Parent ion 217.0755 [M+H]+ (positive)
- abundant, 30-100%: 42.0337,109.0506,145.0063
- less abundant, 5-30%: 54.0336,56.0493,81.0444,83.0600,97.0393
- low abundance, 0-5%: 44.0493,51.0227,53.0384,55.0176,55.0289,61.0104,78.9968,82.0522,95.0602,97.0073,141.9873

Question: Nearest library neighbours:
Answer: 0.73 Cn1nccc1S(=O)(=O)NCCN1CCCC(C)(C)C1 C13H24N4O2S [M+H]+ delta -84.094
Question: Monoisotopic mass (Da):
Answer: 216.0681
Question: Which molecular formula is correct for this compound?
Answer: C7H12N4O2S
Question: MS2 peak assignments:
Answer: 145.0063 C4H5N2O2S+, 56.0493 C3H6N+, 42.0337 C2H4N+
Question: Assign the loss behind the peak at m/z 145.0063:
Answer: C3H8N2
Question: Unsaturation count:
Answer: 4
Question: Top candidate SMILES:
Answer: Cn1cc(S(=O)(=O)N2CC(N)C2)cn1
Question: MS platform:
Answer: Orbitrap ID-X
Question: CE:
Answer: NCE 60
